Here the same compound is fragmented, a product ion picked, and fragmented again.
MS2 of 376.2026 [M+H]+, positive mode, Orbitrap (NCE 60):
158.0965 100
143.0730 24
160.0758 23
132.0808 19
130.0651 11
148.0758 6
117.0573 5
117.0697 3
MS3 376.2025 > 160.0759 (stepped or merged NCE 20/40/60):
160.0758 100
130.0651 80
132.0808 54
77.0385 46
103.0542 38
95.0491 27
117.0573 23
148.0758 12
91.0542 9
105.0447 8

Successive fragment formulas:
C23H26N3O2+ -(C13H16N2O)-> C10H10NO+
1. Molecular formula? C23H25N3O2
2. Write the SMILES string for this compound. COc1cccc2ccn(CCC(=O)NCCc3cn(C)c4ccccc34)c12
